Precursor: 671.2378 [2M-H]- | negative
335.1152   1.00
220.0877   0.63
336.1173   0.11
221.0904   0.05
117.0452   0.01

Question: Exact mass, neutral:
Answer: 336.1222
Question: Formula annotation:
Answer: C18H16N4O3
Question: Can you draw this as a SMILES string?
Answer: n1c(C(=O)N(C)CC(=O)O)nc(-c2ccccc2)n1-c1ccccc1
Question: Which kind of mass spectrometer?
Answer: Bruker timsTOF Pro 2
Question: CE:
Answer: stepped 20/40/60 eV
Question: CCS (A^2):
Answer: 247.3
